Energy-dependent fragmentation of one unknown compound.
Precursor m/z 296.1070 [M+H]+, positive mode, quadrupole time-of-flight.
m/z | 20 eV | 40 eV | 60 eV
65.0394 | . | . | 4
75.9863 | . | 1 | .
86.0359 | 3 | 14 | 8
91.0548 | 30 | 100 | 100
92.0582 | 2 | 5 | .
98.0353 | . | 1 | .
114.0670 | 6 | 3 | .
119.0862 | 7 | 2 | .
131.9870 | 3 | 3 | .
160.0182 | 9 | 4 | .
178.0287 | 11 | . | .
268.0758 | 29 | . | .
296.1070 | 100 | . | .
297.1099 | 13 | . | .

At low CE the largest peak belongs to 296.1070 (C13H18N3O3S+); by high CE, 91.0548 (C7H7+) is largest.
1. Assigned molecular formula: C13H17N3O3S
2. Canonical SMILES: CCn1c(O)nnc1S(=O)(=O)CCCc1ccccc1
